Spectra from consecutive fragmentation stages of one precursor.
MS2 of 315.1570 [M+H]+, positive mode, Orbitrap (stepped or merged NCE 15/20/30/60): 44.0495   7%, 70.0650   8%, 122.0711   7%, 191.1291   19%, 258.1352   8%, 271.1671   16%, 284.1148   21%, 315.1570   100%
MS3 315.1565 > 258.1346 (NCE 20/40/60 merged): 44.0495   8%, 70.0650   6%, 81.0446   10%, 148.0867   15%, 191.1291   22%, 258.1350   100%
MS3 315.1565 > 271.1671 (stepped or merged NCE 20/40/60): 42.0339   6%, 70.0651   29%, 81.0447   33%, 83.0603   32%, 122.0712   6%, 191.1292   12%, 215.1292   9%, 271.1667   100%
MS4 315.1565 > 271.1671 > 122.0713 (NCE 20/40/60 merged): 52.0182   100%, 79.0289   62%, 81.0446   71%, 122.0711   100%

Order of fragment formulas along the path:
C15H19N6O2+ -(CO2)-> C14H19N6+ -(C8H11N3)-> C6H8N3+
Formula	C15H18N6O2
Smiles	n1ccc(N2CC3CN(c4cc(=O)n(C)c(=O)[nH]4)CC3C2)nc1
